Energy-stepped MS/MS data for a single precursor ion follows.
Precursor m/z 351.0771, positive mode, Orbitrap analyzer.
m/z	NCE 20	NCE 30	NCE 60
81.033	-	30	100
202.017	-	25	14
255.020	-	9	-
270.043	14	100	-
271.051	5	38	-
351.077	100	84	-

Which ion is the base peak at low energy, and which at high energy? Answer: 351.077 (C17H16N2NaO3S+) and 81.033 (C5H5O+), respectively.
Question: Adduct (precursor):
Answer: [M+Na]+
Question: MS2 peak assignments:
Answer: 271.051 C12H12N2NaO2S+; 270.043 C12H11N2NaO2S+; 202.017 C8H7N2NaOS+; 81.033 C5H5O+
Question: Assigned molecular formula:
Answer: C17H16N2O3S
Question: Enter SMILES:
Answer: COc1cccc2sc(N(Cc3ccco3)C(=O)C3CC3)nc12
